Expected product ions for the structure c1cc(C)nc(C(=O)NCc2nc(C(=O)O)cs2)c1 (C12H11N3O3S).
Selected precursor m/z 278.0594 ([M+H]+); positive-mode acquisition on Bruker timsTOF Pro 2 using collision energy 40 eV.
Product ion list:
s [> 30 %]: [92.050 [C6H6N+]]
m [5–30 %]: [98.006 [C4H4NS+] 111.986 [C4H2NOS+] 120.045 [C7H6NO+] 141.996 [C5H4NO2S+] 149.072 [C8H9N2O+]]
w [≤ 5 %]: [65.039 141.013 [C5H5N2OS+]]
CCS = 156.6
